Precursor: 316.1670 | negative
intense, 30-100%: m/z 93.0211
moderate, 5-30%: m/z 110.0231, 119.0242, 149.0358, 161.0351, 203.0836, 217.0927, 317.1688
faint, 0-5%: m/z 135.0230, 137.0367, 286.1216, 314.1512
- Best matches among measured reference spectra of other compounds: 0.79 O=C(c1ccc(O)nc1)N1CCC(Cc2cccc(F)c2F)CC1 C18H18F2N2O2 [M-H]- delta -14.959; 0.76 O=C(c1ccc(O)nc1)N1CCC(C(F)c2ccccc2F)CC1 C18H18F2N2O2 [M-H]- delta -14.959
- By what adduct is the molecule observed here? [M-H]-
- Possible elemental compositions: C17H23N3O3 (+1.1 ppm), C15H25F2N3S (+1.7 ppm), C13H27F3NO2P (+3.6 ppm), C15H28NO4P (-4.2 ppm), C13H19N9O (+9.5 ppm); 22 CHNOPSFCl formulas within 10 ppm
- Which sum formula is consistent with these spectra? C17H23N3O3
- What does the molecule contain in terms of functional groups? amide; lactam; pyridine; piperidine
- Canonical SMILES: O=C1CCCCN1CC1CCN(C(=O)c2ccc(O)nc2)CC1
- Which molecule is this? 1-{[1-(6-hydroxypyridine-3-carbonyl)piperidin-4-yl]methyl}piperidin-2-one
- Instrument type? Bruker timsTOF Pro 2
- Collision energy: 60 eV
- CCS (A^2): 189.7
